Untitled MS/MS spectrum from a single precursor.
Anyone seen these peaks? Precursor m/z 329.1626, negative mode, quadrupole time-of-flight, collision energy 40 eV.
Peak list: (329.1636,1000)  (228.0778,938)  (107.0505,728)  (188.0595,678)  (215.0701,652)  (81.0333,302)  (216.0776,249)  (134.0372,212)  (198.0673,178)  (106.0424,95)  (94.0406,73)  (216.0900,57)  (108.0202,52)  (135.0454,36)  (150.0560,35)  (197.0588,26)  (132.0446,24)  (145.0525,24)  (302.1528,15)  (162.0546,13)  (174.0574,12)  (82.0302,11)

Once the [M-H]- adduct is accounted for, M = 329.1626 + 1.0073 = 330.1699 Da.
10 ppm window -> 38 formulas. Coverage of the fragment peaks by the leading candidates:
C17H22N4O3 +2.1 ppm, 100%
C12H23ClN8O +4.7 ppm, 95%
C10H19FN10O2 +6.7 ppm, 100%
Rather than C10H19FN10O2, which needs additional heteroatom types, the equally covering C17H22N4O3 is selected (+2.1 ppm, RDBE 9).
The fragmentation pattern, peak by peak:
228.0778 C12H10N3O2-, loss of C5H11NO
216.0776 C11H10N3O2-, loss of C6H11NO
134.0372 C6H4N3O-, loss of C11H17NO2
107.0505 C7H7O-, loss of C10H14N4O2
81.0333 C5H5O-, loss of C12H16N4O2
Substructures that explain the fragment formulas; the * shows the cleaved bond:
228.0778 *Cn1cc(NC(=O)c2cc(C)ccc2O)cn1
216.0776 *n1cc(NC(=O)c2cc(C)ccc2O)cn1
134.0372 *CCn1cc(NC(*)=O)cn1
107.0505 *c1cc(C)ccc1O
Formula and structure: C17H22N4O3; C1COCCN1CCn1cc(NC(=O)c2cc(C)ccc2O)cn1
